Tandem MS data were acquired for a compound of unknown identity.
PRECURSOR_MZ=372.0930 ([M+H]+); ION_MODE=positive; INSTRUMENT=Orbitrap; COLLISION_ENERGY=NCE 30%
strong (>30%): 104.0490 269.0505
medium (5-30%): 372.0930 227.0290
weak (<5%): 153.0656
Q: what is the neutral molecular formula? C17H11F6N3. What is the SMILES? FC(F)(F)C1(C(F)(F)F)N=C(c2ccccc2)NC(c2ccccc2)=N1.
